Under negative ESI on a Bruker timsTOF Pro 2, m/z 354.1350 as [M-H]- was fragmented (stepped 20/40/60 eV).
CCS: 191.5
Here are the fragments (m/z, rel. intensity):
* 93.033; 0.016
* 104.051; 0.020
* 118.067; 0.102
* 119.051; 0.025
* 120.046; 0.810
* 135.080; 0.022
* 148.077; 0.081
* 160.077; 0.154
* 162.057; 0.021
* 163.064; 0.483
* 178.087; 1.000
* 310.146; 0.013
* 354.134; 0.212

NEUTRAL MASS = 355.1420
PRECURSOR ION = C20H20NO5-
FRAGMENTS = 178.087 C10H12NO2-, 163.064 C9H9NO2-, 160.077 C10H10NO-, 148.077 C9H10NO-, 120.046 C7H6NO-, 118.067 C8H8N-
FORMULA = C20H21NO5
RDBE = 11
GROUPS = carboxylic acid; amide; methoxy; benzene ring
SMILES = COc1ccc(CNC(=O)CC2OCCc3ccccc32)cc1C(=O)O
